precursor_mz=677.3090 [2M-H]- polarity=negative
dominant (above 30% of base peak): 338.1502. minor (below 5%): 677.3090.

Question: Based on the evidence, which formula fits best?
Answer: C19H21N3O3
Question: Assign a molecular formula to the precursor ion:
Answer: C38H41N6O6-
Question: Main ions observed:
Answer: 338.1502 C19H20N3O3-
Question: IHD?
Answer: 11
Question: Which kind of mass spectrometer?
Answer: Bruker timsTOF Pro 2
Question: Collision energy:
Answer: 20 eV
Question: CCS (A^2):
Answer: 257.0
